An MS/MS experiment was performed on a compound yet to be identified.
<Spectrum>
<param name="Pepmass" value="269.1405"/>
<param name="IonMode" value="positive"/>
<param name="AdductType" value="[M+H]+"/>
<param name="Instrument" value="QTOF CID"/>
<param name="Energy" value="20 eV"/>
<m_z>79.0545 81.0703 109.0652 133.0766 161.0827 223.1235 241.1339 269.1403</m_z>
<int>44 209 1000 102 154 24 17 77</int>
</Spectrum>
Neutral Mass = 268.1324
Precursor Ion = C15H17N4O+
Fragments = 161.0827 C8H9N4+; 109.0652 C7H9O+; 81.0703 C6H9+; 79.0545 C6H7+
Formula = C15H16N4O
Rdbe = 10
Groups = amide; benzene ring
Smiles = O=C(Nc1ccccc1-n1ccnn1)C1C2CCCC21
